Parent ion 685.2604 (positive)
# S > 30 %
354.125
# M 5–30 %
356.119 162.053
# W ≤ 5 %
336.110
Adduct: [2M+Na]+
Neutral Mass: 331.1354
Formula: C17H21N3O2S
Fragments: 162.053 C7H9NNaO2+
Smiles: O=C(CN1CCCCC1=O)NCCCc1nc2ccccc2s1
Name: N-[3-(1,3-benzothiazol-2-yl)propyl]-2-(2-oxopiperidin-1-yl)acetamide
Instrument: Bruker timsTOF Pro 2
Collision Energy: 60 eV
Ccs: 252.4
